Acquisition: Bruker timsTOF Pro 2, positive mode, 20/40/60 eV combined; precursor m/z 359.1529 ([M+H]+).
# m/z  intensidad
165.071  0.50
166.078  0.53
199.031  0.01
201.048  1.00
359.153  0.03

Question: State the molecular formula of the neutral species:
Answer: C20H23ClN2O2
Question: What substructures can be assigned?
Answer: carboxylic acid; tertiary amine; benzene ring; piperazine; aryl chloride
Question: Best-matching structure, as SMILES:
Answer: O=C(O)CCN1CCN(C(c2ccccc2)c2ccccc2Cl)CC1
